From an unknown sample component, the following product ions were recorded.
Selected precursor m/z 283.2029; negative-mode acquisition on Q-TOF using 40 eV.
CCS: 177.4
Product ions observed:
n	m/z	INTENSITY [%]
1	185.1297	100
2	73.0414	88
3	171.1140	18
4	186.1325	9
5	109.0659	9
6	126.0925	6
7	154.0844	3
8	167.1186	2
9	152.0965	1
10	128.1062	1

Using [M-H]-, the arithmetic 283.2029 + 1.0073 gives 284.2102 Da for M.
Got 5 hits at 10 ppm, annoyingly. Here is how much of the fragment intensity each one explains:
C15H28N2O3 +0.6 ppm, 57%
C8H25FN8O2 +6.1 ppm, 1%
C15H28F4 -8.9 ppm, 0%
The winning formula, C15H28N2O3, shows a +0.6 ppm deviation and RDBE 3.
Fragment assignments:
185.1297 C9H17N2O2-, loss of C6H10O
171.1140 C8H15N2O2-, loss of C7H12O
126.0925 C7H12NO-, loss of C8H15NO2
109.0659 C7H9O-, loss of C8H18N2O2
73.0414 C2H5N2O-, loss of C13H22O2
Portions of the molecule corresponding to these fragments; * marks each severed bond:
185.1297 *NCC(=O)NC1CCCCC1CO
171.1140 *NC(=O)CNC(=O)CC(C)(C)C
73.0414 *NCC(=O)N*
All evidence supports C15H28N2O3 with the connectivity CC(C)(C)CC(=O)NCC(=O)NC1CCCCC1CO.
